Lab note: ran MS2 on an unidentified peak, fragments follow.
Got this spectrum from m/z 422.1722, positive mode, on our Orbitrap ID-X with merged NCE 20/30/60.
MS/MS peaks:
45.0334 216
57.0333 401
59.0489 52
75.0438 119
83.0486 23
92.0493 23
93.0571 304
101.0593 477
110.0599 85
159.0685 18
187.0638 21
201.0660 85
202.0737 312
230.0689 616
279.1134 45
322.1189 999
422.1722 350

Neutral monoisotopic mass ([M+H]+): 422.1722 - 1.0073 = 421.1649 Da
Entry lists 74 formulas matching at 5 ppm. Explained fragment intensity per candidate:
C16H29ClN5O4P +0.8 ppm, 97%
C16H23N9O3S +1.1 ppm, 99%
C16H28F4NO5P +1.9 ppm, 98%
C15H25ClFN7O4 +2.1 ppm, 97%
C23H23N3O5 +2.7 ppm, 99%
Candidate C23H23N3O5 preferred (+2.7 ppm, RDBE 14); candidates such as C16H23N9O3S achieve the same coverage only with more heteroatom kinds.
Main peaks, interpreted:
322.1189 C18H16N3O3+, loss of C5H8O2
230.0689 C12H10N2O3+, loss of C11H14NO2
202.0737 C11H10N2O2+, loss of C12H14NO3
101.0593 C5H9O2+, loss of C18H15N3O3
93.0571 C6H7N+, loss of C17H17N2O5
57.0333 C3H5O+, loss of C20H19N3O4
45.0334 C2H5O+, loss of C21H19N3O4
Parts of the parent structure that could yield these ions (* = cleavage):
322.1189 *Oc1cc2n(c(=O)n1)CCc1cc(OCc3ccccn3)ccc1-2
230.0689 *Oc1ccc2c(c1)CCn1c-2cc(O*)nc1=O
101.0593 *CC1COCCO1
93.0571 *Cc1ccccn1
Identified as GPR84 antagonist 8 (C23H23N3O5); SMILES: O=c1nc(OCC2COCCO2)cc2n1CCc1cc(OCc3ccccn3)ccc1-2
